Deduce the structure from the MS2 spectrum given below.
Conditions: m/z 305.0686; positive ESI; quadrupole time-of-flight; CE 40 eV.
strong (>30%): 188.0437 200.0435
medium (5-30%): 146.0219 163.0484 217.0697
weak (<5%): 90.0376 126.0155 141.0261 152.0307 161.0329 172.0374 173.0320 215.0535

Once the [M+H]+ adduct is accounted for, M = 305.0686 - 1.0073 = 304.0613 Da.
Got 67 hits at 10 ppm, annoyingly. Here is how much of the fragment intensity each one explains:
C11H11F3N4OS +2.5 ppm, 100%
C9H8N10OS +3.3 ppm, 100%
C11H14F2N4S2 -4.8 ppm, 100%
C13H12N4O3S -5.6 ppm, 100%
No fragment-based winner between C11H11F3N4OS and C9H8N10OS; C11H11F3N4OS is assigned (+2.5 ppm, RDBE 7).
Proposed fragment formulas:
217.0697 C8H8F3N4+, loss of C3H4OS
200.0435 C8H5F3N3+, loss of C3H7NOS
188.0437 C7H5F3N3+, loss of C4H7NOS
90.0376 C3H8NS+, loss of C8H4F3N3O
Compound: CSCC(=O)NCc1nnc2ccc(C(F)(F)F)cn12; Formula: C11H11F3N4OS
